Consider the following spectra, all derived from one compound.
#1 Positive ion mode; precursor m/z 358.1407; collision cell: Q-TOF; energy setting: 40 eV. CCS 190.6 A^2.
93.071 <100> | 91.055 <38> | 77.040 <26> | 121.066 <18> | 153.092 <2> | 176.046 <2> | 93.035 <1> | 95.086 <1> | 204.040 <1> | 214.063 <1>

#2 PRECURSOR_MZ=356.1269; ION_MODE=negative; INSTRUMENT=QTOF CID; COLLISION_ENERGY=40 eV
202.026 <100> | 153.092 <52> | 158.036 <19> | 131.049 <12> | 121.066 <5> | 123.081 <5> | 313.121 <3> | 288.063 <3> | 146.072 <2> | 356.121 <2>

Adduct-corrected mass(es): 357.1334 from 358.1407 as [M+H]+, 357.1342 from 356.1269 as [M-H]-.
FORMULA	C18H19N3O5
FRAGMENTS	from the [M-H]- precursor, 202.026 C9H4N3O3-; 158.036 C8H4N3O-; 153.092 C9H13O2-; 131.049 C9H7O-; 121.066 C8H9O-
SMILES	COC(=O)C1(C(=O)Nc2cccc(-c3noc(=O)[nH]3)c2)CC2(CCC2)C1
